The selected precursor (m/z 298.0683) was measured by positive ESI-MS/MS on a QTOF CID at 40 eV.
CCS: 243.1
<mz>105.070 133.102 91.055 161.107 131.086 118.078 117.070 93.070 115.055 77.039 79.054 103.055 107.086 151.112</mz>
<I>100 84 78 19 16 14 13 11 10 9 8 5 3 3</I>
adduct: [M+H]+
formula: C12H15N3O2S2
smiles: CC(C)(C)c1ccc(S(=O)(=O)Nc2nncs2)cc1
